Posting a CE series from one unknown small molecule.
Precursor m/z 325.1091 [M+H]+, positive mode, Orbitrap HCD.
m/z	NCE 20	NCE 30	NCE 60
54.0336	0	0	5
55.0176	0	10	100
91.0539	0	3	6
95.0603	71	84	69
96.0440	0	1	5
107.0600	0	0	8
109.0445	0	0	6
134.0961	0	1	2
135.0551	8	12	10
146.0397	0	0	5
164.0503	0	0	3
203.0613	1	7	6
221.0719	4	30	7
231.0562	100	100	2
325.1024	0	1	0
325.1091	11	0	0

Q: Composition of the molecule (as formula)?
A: C17H13FN4O2
Q: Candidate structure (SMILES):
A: O=C(Cn1cnc(-c2ccc(F)cc2)cc1=O)Nc1ccccn1
